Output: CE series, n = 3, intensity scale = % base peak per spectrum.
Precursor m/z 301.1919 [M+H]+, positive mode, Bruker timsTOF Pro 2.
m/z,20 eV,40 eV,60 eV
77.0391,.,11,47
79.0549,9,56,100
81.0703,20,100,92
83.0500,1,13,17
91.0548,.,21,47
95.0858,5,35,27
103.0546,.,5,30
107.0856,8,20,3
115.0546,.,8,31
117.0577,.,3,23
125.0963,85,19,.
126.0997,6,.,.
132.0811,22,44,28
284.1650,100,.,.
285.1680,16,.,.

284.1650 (C18H22NO2+) dominates at low energy and 79.0549 (C6H7+) at high energy.
Question: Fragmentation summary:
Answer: 284.1650 C18H22NO2+; 132.0811 C9H10N+; 125.0963 C8H13O+; 117.0577 C8H7N+; 115.0546 C9H7+; 107.0856 C8H11+; 103.0546 C8H7+; 95.0858 C7H11+
Question: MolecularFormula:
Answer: C18H24N2O2
Question: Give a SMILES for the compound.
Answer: NC1c2ccccc2CC1NC(=O)C1(C2CC2)CCOCC1
Question: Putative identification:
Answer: N-[(1R,2R)-1-amino-2,3-dihydro-1H-inden-2-yl]-4-cyclopropyloxane-4-carboxamide
